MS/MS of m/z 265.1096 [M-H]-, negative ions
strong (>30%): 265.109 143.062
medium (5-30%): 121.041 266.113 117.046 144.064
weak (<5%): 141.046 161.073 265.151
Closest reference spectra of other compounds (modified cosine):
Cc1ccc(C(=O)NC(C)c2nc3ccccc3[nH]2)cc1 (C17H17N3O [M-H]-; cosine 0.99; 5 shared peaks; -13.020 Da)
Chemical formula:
C15H14N4O
Groups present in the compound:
amide, benzene ring, pyridine, imidazole
Inferred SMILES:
CC(NC(=O)c1ccccn1)c1nc2ccccc2[nH]1
Which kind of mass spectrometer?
Bruker timsTOF Pro 2
Which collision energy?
stepped 20/40/60 eV
Collision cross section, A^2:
167.4
